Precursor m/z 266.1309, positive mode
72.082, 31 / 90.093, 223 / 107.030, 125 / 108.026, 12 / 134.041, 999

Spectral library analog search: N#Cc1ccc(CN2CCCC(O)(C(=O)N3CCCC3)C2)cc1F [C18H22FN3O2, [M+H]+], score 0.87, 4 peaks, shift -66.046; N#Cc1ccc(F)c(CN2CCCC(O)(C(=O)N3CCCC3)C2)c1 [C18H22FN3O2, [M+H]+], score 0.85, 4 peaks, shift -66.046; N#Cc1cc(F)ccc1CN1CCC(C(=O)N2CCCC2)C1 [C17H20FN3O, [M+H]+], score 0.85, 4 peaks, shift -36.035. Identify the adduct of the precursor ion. [M+H]+. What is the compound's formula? C13H16FN3O2. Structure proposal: CCC(CO)NC(=O)NCc1cc(C#N)ccc1F. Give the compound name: 1-[(5-cyano-2-fluorophenyl)methyl]-3-(1-hydroxybutan-2-yl)urea. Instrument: Bruker timsTOF Pro 2. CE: 40 eV. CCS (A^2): 164.9.
